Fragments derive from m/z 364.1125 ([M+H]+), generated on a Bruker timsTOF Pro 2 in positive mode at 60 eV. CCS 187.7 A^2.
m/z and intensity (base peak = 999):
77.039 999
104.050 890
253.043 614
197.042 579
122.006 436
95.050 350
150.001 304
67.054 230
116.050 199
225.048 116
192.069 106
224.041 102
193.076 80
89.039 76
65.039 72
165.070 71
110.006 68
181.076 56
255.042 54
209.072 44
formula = C20H17N3O2S
groups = amide; benzene ring; furan; thiophene; pyrazole
smiles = O=C(NCCc1ccco1)c1cn(-c2ccccc2)nc1-c1cccs1
